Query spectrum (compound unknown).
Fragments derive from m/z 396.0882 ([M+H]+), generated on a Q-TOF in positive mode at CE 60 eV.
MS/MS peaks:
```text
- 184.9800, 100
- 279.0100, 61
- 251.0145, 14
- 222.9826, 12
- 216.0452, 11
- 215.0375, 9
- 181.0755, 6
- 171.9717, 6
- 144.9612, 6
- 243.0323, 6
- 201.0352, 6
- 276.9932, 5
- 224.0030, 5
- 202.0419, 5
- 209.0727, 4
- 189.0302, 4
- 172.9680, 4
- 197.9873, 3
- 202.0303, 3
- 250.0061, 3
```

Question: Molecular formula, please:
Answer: C18H19Cl2N3O3
Question: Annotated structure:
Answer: CN(C(=O)c1nn(-c2ccc(Cl)cc2Cl)c2c1CCC2)C1COCC1O
